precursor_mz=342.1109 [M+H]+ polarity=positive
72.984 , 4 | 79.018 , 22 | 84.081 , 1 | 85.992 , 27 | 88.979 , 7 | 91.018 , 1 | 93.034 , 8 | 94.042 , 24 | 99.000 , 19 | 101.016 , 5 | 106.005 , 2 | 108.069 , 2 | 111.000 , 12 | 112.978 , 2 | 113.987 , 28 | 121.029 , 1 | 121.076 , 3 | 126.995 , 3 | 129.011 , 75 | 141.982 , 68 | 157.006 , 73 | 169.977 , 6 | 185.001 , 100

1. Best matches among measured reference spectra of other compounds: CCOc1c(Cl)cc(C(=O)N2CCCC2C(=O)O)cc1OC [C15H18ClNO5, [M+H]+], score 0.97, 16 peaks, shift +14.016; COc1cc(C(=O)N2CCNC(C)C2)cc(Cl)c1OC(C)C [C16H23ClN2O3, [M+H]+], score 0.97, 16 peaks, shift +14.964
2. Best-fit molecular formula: C16H20ClNO5
3. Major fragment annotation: 185.001 C8H6ClO3+, 157.006 C7H6ClO2+, 129.011 C6H6ClO+, 111.000 C6H4Cl+, 93.034 C6H5O+, 79.018 C5H3O+
4. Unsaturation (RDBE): 7
5. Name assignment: 1-(3-chloro-4-ethoxy-5-methoxybenzoyl)piperidine-2-carboxylic acid
6. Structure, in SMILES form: CCOc1c(Cl)cc(C(=O)N2CCCCC2C(=O)O)cc1OC
7. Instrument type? Bruker timsTOF Pro 2
8. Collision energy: 60 eV
9. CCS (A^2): 180.0
